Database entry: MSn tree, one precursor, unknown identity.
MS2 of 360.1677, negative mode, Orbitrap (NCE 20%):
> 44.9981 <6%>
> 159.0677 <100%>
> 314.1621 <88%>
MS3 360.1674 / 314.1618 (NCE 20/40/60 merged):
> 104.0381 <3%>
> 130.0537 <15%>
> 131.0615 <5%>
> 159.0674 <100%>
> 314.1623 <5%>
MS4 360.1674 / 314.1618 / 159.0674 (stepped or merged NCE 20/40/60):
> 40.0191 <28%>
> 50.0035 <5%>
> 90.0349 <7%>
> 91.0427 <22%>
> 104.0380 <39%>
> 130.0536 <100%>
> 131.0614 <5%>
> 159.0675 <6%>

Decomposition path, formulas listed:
C17H22N5O4-, minus CH2O2 gives C16H20N5O2-, minus C8H13NO2 gives C8H7N4-
- Give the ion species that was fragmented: [M+HCOO]-
- Provide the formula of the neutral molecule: C16H21N5O2
- Please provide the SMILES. COCCC1(CNC(=O)Nc2cccc(-n3ccnn3)c2)CC1
